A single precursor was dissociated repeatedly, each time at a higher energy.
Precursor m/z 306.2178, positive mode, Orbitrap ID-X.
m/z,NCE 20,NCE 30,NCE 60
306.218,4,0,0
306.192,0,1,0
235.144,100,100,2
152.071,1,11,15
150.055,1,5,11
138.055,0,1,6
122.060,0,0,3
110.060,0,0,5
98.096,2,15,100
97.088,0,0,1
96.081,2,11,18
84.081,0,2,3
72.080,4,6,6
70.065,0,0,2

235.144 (C13H19N2O2+) dominates at low energy and 98.096 (C6H12N+) at high energy.
- Adduct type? [M+H]+
- Main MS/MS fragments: 235.144 C13H19N2O2+; 152.071 C8H10NO2+; 150.055 C8H8NO2+; 98.096 C6H12N+; 96.081 C6H10N+
- Molecular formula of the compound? C17H27N3O2
- Annotated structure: Cn1c(CN2CCCCC2)cc(=O)c(O)c1CN1CCCC1
